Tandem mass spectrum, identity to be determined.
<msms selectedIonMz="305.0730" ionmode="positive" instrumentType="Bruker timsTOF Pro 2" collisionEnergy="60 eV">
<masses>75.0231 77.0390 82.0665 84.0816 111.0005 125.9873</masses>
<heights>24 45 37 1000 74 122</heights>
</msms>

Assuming [M+H]+, what neutral mass results? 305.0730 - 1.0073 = 304.0657 Da.
formula_candidates=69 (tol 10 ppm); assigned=C12H17ClN2O3S; error=+2.9 ppm; rdbe=5
Top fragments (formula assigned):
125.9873 C6H3ClO+, loss of C6H15N2O2S
84.0816 C5H10N+, loss of C7H8ClNO3S; tetrahydropyridinium (piperidine type)
82.0665 C5H8N+, loss of C7H10ClNO3S
77.0390 C6H5+, loss of C6H13ClN2O3S; phenyl
Parts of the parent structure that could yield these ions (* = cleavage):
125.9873 *Oc1ccc(*)cc1Cl
84.0816 *C1CCCNC1
82.0665 *C1CCCNC1
We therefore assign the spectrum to COc1ccc(S(=O)(=O)NC2CCCNC2)cc1Cl, a compound of formula C12H17ClN2O3S.
